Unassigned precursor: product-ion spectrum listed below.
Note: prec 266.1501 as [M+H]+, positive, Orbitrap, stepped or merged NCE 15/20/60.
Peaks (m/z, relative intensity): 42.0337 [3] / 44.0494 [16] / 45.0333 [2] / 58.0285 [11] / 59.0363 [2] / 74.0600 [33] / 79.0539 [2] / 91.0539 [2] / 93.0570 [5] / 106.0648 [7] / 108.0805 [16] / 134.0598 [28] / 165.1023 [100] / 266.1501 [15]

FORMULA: C13H19N3O3
GROUPS: amide, methoxy, primary amine, benzene ring
SMILES: CNC(=O)c1ccc(NC(=O)C(N)COC)c(C)c1
